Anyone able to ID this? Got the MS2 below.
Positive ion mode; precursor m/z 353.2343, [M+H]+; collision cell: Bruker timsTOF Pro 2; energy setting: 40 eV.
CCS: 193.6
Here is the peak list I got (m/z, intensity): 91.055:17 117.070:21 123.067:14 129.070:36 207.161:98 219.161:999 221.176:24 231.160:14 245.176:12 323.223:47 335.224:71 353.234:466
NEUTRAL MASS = 352.2263
PRECURSOR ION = C21H29N4O+
FORMULA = C21H28N4O
RDBE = 10
SMILES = CC1(C)CCCN(c2ccnc(N3CC(CO)(c4ccccc4)C3)n2)C1
NAME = {1-[4-(3,3-dimethylpiperidin-1-yl)pyrimidin-2-yl]-3-phenylazetidin-3-yl}methanol
